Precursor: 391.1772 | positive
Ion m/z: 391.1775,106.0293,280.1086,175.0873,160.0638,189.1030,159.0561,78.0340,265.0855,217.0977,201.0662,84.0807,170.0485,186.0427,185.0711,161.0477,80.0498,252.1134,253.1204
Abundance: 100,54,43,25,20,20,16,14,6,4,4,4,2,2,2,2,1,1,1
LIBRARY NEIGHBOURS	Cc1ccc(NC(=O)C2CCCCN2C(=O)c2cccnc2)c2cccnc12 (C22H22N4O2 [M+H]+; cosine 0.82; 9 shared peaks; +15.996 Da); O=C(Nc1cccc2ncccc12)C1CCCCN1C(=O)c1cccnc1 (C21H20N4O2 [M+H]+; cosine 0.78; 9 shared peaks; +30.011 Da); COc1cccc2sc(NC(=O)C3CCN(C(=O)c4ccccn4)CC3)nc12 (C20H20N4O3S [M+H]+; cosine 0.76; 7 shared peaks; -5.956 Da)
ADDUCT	[M+H]+
NEUTRAL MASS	390.1692
FORMULA	C22H22N4O3
PRECURSOR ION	C22H23N4O3+
FRAGMENTS	280.1086 C16H14N3O2+, 189.1030 C11H13N2O+, 175.0873 C10H11N2O+, 160.0638 C9H8N2O+, 106.0293 C6H4NO+
SMILES	COc1ccc(NC(=O)C2CCCCN2C(=O)c2cccnc2)c2cccnc12
NAME	N-(8-methoxyquinolin-5-yl)-1-(pyridine-3-carbonyl)piperidine-2-carboxamide
INSTRUMENT	Bruker timsTOF Pro 2
COLLISION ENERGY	stepped 20/40/60 eV
CCS	196.9
